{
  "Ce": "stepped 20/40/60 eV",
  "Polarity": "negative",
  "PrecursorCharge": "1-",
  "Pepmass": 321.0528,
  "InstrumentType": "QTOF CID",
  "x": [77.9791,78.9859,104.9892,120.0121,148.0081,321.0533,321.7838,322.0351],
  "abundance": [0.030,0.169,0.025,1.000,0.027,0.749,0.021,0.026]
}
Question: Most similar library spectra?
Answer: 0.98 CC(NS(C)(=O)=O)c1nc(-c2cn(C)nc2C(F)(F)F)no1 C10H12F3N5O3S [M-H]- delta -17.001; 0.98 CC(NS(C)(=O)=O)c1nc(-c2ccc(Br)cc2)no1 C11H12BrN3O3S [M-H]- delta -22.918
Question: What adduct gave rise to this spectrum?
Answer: [M-H]-
Question: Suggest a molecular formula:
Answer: C12H13F3N2O3S
Question: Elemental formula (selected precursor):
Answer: C12H12F3N2O3S-
Question: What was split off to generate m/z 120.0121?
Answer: C9H6F3NO
Question: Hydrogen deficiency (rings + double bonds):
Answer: 6
Question: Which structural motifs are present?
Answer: lactam, sulfonamide, benzene ring, trifluoromethyl
Question: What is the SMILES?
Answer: CS(=O)(=O)NC1CCN(c2ccc(C(F)(F)F)cc2)C1=O
Question: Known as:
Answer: N-{2-oxo-1-[4-(trifluoromethyl)phenyl]pyrrolidin-3-yl}methanesulfonamide
